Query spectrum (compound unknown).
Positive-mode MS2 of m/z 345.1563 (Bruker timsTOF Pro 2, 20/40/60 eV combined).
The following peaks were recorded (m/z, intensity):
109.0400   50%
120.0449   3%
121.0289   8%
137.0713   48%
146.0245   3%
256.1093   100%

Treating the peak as [M+H]+ leaves a neutral of 345.1563 - 1.0073 = 344.1490 Da.
The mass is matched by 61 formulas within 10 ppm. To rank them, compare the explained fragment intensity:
C10H20N10O2S -0.3 ppm, 100%
C17H20N4O4 +1.7 ppm, 100%
C14H21FN4O5 -1.7 ppm, 100%
C11H21N8O3P +4.7 ppm, 100%
C10H17FN10O3 +6.1 ppm, 100%
Rather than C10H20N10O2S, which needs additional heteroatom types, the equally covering C17H20N4O4 is selected (+1.7 ppm, RDBE 10).
Working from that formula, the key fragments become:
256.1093 C14H14N3O2+, loss of C3H7NO2
137.0713 C7H9N2O+, loss of C10H12N2O3
109.0400 C5H5N2O+, loss of C12H16N2O3
Fragment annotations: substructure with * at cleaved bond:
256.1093 *C(=O)c1ccc(NC(=O)c2cc(C)nn2CC)cc1
137.0713 *C(=O)c1cc(C)nn1CC
109.0400 *C(=O)c1cc(C)nn1*
Candidate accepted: CCn1nc(C)cc1C(=O)Nc1ccc(C(=O)NC(C)C(=O)O)cc1, C17H20N4O4.
